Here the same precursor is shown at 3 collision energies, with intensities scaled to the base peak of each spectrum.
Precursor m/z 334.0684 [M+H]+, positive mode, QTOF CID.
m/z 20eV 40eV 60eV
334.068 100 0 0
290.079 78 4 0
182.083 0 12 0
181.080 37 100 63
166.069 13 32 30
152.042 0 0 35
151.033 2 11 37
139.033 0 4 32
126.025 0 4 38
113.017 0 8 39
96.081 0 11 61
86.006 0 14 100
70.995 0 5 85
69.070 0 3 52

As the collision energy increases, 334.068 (C15H16N3O2S2+) gives way to 86.006 (C3H4NS+) as the dominant ion.
Label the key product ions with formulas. 290.079 C14H16N3S2+; 166.069 C9H12NS+; 139.033 C6H7N2S+; 86.006 C3H4NS+; 69.070 C5H9+. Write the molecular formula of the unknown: C15H15N3O2S2. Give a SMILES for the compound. O=c1oc(-c2cccs2)nn1Cc1csc(C2CCCC2)n1.
